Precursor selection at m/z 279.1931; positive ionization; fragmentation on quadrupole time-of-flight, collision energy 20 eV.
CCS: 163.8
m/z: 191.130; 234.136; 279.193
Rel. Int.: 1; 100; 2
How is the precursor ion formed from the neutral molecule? [M+H]+. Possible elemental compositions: C15H25F3O (+0.3 ppm), C13H22N6O (+1.1 ppm), C12H26N2O5 (+5.9 ppm); 11 CHNOPSFCl formulas within 10 ppm. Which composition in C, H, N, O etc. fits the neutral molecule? C13H22N6O. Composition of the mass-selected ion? C13H23N6O+. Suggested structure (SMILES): Cc1nnc(N2CCCC(NC(=O)N(C)C)C2)nc1C. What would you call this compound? 1-[1-(5,6-dimethyl-1,2,4-triazin-3-yl)piperidin-3-yl]-3,3-dimethylurea.
